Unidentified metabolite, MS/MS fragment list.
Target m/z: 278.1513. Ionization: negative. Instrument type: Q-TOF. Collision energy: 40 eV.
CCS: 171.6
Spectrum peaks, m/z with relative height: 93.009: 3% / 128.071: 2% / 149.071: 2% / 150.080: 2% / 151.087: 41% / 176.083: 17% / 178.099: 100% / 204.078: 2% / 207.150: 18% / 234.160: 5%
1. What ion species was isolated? [M-H]-
2. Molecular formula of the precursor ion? C14H20N3O3-
3. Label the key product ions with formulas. 207.150 C12H19N2O-; 178.099 C9H12N3O-; 151.087 C8H11N2O-
4. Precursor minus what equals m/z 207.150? C2HNO2
5. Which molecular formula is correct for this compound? C14H21N3O3
6. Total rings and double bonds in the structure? 6
7. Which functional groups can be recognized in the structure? carboxylic acid; amide; piperidine; pyrazole
8. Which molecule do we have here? (2R)-1-(1-tert-butyl-1H-pyrazole-4-carbonyl)piperidine-2-carboxylic acid
9. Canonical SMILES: CC(C)(C)n1cc(C(=O)N2CCCCC2C(=O)O)cn1
